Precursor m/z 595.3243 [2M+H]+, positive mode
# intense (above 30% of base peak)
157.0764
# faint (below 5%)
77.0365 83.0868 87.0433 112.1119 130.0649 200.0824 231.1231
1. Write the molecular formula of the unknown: C16H19N5O
2. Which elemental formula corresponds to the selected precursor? C32H39N10O2+
3. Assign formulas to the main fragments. 157.0764 C10H9N2+
4. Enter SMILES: CC(C)Cc1nnc(NCc2cnn(-c3ccccc3)c2)o1
5. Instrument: Bruker timsTOF Pro 2
6. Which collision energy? 60 eV
7. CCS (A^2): 251.2
